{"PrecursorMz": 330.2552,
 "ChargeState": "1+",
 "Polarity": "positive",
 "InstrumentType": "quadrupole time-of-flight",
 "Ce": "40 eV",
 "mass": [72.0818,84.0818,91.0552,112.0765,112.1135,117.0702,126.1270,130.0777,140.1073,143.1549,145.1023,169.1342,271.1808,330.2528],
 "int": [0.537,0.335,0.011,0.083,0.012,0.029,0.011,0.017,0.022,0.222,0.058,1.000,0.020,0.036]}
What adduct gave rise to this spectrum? [M+H]+
Give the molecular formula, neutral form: C20H31N3O
What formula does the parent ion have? C20H32N3O+
Main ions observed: 169.1342 C9H17N2O+, 143.1549 C8H19N2+, 112.0765 C6H10NO+, 84.0818 C5H10N+, 72.0818 C4H10N+
Q: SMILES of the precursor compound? CCN(C)CC1CCN(C(=O)NCCC2Cc3ccccc3C2)C1
